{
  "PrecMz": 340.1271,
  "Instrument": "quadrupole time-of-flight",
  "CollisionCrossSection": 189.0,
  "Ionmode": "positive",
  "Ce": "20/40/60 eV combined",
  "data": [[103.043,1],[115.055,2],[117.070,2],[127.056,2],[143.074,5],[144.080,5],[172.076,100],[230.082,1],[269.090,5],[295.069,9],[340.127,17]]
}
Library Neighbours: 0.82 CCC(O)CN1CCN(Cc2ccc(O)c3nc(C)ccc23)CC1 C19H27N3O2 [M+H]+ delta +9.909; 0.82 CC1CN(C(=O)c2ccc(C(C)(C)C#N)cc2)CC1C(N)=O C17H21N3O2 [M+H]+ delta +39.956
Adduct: [M+Na]+
Neutral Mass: 317.1376
Formula: C16H19N3O4
Smiles: CCNC(=O)NC(=O)COC(=O)c1ccc(N2CC=CC2)cc1
